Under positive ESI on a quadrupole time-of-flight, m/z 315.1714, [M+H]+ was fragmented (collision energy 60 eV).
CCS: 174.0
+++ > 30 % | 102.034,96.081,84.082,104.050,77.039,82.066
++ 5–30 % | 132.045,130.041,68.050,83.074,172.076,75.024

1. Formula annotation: C18H22N2O3
2. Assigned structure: N#Cc1ccccc1OCC(=O)N1CCCC(OCC2CC2)C1
